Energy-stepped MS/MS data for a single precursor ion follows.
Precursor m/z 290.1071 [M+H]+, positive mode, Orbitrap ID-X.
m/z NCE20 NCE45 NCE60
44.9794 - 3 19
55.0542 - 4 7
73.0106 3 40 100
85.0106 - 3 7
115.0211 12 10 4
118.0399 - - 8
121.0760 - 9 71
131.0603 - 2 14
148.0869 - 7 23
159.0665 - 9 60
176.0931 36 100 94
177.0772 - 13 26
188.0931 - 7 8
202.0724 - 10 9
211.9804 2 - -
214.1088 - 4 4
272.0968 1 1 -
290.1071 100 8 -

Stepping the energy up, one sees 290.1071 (C13H16N5OS+) lose its lead to 73.0106 (C3H5S+).
Fragments: 176.0931 C8H10N5+, 159.0665 C8H7N4+, 131.0603 C8H7N2+, 121.0760 C7H9N2+, 115.0211 C5H7OS+, 73.0106 C3H5S+, 44.9794 CHS+
Formula: C13H15N5OS
Smiles: Cc1nc(-c2ccnc(NC(=O)CC3CSC3)c2)n[nH]1
